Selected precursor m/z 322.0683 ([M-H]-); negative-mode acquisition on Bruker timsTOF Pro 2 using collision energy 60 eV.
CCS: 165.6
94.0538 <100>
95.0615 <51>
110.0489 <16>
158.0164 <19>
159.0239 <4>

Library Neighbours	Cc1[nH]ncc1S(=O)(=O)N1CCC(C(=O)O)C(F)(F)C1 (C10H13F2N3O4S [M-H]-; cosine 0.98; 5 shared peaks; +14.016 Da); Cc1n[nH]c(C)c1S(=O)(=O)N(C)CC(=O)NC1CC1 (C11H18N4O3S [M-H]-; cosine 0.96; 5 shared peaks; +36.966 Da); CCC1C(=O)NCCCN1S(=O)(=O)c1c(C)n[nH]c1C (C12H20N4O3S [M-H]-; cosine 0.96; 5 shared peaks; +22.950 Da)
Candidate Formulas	C11H15F2N3O4S (+1.4 ppm), C9H17F4N3OS2 (+2.0 ppm), C13H22ClNO2S2 (-7.7 ppm), C17H13N3O2S (+8.4 ppm), C9H14F5N3O2S (+8.9 ppm); 76 CHNOPSFCl formulas within 10 ppm
Formula	C11H15F2N3O4S
Fragments	159.0239 C5H7N2O2S-; 95.0615 C5H7N2-; 94.0538 C5H6N2-
Smiles	Cc1n[nH]c(C)c1S(=O)(=O)N1CCC(C(=O)O)C(F)(F)C1
